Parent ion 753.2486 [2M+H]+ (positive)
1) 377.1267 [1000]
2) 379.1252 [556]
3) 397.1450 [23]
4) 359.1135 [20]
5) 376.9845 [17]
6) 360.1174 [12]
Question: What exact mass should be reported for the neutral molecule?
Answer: 376.1190
Question: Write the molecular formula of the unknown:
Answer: C19H21ClN2O4
Question: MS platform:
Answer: Bruker timsTOF Pro 2
Question: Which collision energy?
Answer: 40 eV
Question: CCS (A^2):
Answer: 255.0
